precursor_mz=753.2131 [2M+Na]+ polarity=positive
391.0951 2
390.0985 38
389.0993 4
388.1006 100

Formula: C15H19ClF3N3O2
Rdbe: 6
Instrument: Bruker timsTOF Pro 2
Collision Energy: 20 eV
Ccs: 267.3
